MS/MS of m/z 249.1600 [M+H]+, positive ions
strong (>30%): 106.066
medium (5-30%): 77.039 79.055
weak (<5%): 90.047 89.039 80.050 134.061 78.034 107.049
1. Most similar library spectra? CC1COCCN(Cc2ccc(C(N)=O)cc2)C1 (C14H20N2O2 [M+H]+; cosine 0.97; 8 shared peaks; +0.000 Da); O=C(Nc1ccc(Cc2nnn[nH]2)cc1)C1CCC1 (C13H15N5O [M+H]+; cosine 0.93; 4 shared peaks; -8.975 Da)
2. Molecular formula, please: C14H20N2O2
3. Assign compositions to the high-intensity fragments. 106.066 C7H8N+, 90.047 C7H6+, 89.039 C7H5+, 79.055 C6H7+, 77.039 C6H5+
4. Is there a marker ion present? 77.039 = phenyl
5. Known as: 4-{[(5,5-dimethyloxolan-3-yl)amino]methyl}benzamide
6. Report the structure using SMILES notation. CC1(C)CC(NCc2ccc(C(N)=O)cc2)CO1
7. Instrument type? Bruker timsTOF Pro 2
8. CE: 60 eV
9. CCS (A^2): 165.5
